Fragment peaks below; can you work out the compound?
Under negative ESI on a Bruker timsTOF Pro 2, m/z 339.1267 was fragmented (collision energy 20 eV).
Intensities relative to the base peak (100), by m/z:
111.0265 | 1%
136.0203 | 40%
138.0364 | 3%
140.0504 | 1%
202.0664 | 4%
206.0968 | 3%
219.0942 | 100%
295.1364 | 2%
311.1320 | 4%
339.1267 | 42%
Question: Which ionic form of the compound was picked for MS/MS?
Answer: [M-H]-
Question: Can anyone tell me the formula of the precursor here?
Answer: C18H16FN4O2-
Question: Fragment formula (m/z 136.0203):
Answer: C7H3FNO-
Question: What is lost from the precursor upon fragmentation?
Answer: CO (carbon monoxide) to 311.1320
Question: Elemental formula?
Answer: C18H17FN4O2
Question: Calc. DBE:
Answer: 12
Question: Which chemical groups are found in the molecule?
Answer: amide, benzene ring, piperidine, pyrimidine, aryl fluoride
Question: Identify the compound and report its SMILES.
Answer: O=C(Cc1cncnc1)N1CCC(c2noc3cc(F)ccc23)CC1
Question: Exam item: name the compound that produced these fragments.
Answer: 1-[4-(6-fluoro-1,2-benzoxazol-3-yl)piperidin-1-yl]-2-(pyrimidin-5-yl)ethan-1-one
